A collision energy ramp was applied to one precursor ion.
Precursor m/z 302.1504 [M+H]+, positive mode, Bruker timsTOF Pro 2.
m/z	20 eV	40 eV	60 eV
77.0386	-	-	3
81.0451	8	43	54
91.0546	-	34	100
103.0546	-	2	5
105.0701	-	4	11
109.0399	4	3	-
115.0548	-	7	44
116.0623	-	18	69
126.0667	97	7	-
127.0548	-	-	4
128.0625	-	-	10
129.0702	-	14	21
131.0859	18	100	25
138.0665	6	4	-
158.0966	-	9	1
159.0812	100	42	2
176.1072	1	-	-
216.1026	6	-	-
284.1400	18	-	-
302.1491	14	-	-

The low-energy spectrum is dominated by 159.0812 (C11H11O+), the high-energy spectrum by 91.0546 (C7H7+).
formula: C16H19N3O3
smiles: Cc1cccc(CC(CNC(=O)Cn2cccn2)C(=O)O)c1
